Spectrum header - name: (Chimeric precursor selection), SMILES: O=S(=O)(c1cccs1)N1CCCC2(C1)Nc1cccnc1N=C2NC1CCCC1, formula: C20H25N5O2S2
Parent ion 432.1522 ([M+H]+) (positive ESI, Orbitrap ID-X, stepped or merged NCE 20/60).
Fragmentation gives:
146.071:5 160.074:5 172.087:3 173.082:7 174.090:11 187.098:8 189.113:7 190.121:3 199.098:5 200.106:4 216.125:3 227.129:3 241.145:14 242.152:3 364.090:3 432.152:100
